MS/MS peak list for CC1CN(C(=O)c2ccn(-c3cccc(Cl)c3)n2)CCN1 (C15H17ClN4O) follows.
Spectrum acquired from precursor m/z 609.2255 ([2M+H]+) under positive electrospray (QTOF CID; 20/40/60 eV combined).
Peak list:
205.0171 / 28%
248.0587 / 26%
305.1164 / 100%
CCS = 240.9
